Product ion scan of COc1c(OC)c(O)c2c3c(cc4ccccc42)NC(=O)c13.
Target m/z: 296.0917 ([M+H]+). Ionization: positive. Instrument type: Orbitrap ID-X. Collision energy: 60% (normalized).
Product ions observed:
207.068 (100), 179.074 (94), 238.050 (54), 263.058 (31), 152.062 (30), 182.061 (20), 235.063 (17), 210.056 (14), 227.058 (9), 178.066 (8), 254.045 (6), 266.045 (5)
